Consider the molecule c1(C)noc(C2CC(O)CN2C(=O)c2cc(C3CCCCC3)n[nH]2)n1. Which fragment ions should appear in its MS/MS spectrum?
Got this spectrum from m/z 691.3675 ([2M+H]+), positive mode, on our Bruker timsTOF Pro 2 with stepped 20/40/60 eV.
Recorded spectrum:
177.1029 32
262.1557 20
346.1886 100
